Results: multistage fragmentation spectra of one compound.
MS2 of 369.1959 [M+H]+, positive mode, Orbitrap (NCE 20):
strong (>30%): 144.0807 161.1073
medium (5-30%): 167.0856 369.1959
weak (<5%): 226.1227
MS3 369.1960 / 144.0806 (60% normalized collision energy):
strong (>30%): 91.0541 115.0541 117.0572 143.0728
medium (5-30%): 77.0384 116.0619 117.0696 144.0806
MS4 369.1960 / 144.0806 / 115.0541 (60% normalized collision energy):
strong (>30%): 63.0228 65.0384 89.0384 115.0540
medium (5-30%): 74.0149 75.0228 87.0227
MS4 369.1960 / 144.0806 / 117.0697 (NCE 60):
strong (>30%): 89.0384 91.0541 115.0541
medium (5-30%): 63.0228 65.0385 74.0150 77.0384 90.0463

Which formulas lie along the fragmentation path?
C25H25N2O+, minus C15H15NO gives C10H10N+, minus CH3N gives C9H7+
C25H25N2O+, minus C15H15NO gives C10H10N+, minus CHN gives C9H9+
Question: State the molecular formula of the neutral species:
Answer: C25H24N2O
Question: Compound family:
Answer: Benzene and substituted derivatives / Diphenylmethanes
Question: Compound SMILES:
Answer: O=C(CC(c1ccccc1)c1ccccc1)NCCc1c[nH]c2ccccc12
